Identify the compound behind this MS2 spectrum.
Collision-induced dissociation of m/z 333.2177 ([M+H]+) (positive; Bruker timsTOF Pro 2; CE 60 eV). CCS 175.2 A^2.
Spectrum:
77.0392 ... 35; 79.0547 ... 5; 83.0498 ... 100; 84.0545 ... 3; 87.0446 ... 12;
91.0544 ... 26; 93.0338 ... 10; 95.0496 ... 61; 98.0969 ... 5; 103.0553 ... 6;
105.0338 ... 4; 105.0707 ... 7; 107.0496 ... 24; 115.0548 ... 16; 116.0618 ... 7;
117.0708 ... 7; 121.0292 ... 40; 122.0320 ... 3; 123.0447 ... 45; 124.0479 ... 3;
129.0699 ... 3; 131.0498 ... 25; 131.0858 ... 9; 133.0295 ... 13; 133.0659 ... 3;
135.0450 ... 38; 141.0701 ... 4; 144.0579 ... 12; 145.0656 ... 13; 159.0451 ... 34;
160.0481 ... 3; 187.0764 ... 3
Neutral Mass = 332.2100
Fragments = 135.0450 C8H7O2+, 123.0447 C7H7O2+, 121.0292 C7H5O2+, 95.0496 C6H7O+, 83.0498 C5H7O+
Formula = C19H28N2O3
Groups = amide, secondary amine, benzene ring, piperidine
Smiles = CNCC1CCCN(C(=O)c2ccccc2OCC2CCCO2)C1
Name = methyl[(1-{2-[(oxolan-2-yl)methoxy]benzoyl}piperidin-3-yl)methyl]amine
